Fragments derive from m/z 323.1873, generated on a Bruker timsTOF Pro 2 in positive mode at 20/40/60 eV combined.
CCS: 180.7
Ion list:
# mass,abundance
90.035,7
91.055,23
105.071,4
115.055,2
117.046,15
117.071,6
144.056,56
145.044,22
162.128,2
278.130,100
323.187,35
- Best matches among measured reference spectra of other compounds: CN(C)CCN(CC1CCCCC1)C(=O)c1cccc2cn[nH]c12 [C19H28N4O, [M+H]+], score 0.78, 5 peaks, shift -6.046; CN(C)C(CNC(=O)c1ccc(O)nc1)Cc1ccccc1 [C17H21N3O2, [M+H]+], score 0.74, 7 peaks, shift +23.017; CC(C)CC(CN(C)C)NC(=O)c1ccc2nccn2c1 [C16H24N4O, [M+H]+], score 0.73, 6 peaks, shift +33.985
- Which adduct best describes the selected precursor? [M+H]+
- What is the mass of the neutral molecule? 322.1794
- Proposed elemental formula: C19H22N4O
- Which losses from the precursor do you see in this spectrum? C2H7N (dimethylamine or ethylamine) to 278.130
- Structural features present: amide, tertiary amine, benzene ring, pyrazole
- Write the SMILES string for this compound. CN(C)CC(Cc1ccccc1)NC(=O)c1cccc2cn[nH]c12
- Any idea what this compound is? N-[1-(dimethylamino)-3-phenylpropan-2-yl]-1H-indazole-7-carboxamide
